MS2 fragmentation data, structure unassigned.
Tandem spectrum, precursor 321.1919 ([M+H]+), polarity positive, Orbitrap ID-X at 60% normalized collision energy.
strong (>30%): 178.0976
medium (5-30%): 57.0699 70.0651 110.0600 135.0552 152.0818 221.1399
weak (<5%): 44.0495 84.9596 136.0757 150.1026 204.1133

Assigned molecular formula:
C16H24N4O3
Candidate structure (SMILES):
CC(C)(C)OC(=O)N1CCN(c2nc(C3CC3)cc(=O)[nH]2)CC1
